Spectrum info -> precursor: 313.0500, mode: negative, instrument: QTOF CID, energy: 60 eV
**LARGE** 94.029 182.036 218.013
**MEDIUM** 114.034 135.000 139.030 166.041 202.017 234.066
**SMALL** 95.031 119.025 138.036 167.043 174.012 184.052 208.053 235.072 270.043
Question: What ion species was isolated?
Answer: [M-H]-
Question: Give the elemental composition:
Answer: C15H11ClN4O2
Question: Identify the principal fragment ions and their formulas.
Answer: 218.013 C10H5ClN3O-, 182.036 C10H4N3O-, 94.029 C5H4NO-
Question: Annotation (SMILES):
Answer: O=C(Nc1cc(-c2cccc(Cl)c2)n[nH]1)c1cc(O)ccn1
